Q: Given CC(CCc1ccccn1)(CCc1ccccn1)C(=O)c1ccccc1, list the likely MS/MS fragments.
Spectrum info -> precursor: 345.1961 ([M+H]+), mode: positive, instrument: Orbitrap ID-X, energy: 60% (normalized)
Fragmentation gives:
m/e;Abund;ion
93.0571;9;C6H7N+
94.0649;2;C6H8N+
96.0442;3;
106.0650;100;C7H8N+
110.0599;2;
129.0698;3;C10H9+
132.0808;3;C9H10N+
234.1284;3;C17H16N+
